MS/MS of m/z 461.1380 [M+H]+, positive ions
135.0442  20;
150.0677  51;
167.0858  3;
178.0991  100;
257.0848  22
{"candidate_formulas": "C18H20F4N6O2S (+0.6 ppm), C22H24N2O7S (+0.7 ppm), C14H28F3O11P (-3.1 ppm), C31H16N4O (-3.7 ppm); 173 CHNOPSFCl formulas within 5 ppm", "formula": "C22H24N2O7S", "groups": "amide, imide, sulfone, methoxy, benzene ring", "smiles": "CCOc1cc(C(CS(C)(=O)=O)N2C(=O)c3cccc(NC(C)=O)c3C2=O)ccc1OC", "name": "Apremilast", "instrument": "Orbitrap ID-X", "collision_energy": "stepped or merged NCE 20/30/60"}
